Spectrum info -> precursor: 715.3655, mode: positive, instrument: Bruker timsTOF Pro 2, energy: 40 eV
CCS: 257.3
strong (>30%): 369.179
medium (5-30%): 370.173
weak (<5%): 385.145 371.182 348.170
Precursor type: [2M+Na]+. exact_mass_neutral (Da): 346.1893. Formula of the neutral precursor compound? C19H26N2O4. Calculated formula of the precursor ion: C38H52N4NaO8+. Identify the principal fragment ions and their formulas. 369.179 C19H26N2NaO4+. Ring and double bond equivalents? 8.
